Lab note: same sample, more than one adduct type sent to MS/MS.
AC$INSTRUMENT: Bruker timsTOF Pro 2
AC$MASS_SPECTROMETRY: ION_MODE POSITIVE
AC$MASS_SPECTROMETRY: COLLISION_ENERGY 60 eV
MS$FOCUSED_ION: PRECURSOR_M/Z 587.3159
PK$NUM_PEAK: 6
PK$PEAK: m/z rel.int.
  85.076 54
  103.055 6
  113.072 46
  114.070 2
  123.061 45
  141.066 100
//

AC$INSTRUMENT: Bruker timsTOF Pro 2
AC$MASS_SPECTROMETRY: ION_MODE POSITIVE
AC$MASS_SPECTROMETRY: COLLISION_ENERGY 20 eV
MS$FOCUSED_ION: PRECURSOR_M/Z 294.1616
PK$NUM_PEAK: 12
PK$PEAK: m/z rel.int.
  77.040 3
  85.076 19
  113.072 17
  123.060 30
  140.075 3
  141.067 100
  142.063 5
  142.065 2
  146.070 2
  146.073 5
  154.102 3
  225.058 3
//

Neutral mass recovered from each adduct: 293.1543 from 587.3159 as [2M+H]+; 293.1543 from 294.1616 as [M+H]+.
1. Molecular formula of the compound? C15H20FN3O2
2. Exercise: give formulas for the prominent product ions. from the [M+H]+ precursor, 142.063 C5H8N3O2+, 141.067 C6H9N2O2+, 123.060 C8H8F+, 113.072 C5H9N2O+, 85.076 C4H9N2+
3. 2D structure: CC(c1ccccc1F)N(C)C(=O)CN1CCNCC1=O
